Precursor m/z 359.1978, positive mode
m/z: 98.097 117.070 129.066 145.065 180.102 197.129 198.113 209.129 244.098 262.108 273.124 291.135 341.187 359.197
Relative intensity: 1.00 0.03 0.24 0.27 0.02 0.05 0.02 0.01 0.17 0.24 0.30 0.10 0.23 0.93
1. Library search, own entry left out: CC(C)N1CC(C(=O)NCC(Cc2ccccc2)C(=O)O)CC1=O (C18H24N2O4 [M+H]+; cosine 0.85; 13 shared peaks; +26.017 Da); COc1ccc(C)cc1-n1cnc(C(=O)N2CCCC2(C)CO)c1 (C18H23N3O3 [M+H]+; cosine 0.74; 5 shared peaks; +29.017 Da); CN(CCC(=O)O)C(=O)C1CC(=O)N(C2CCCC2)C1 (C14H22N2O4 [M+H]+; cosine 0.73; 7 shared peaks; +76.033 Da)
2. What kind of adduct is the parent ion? [M+H]+
3. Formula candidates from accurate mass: C15H29F3N2O2S (+0.9 ppm), C13H26N8O2S (+1.6 ppm), C20H26N2O4 (+3.5 ppm), C17H30ClF3O2 (+5.3 ppm); 54 CHNOPSFCl formulas within 10 ppm
4. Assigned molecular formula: C20H26N2O4
5. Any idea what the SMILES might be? C1(N2CC(C(=O)NCC(Cc3ccccc3)C(=O)O)CC2=O)CCCC1
6. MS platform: Bruker timsTOF Pro 2
7. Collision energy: 20 eV
8. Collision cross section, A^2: 186.1
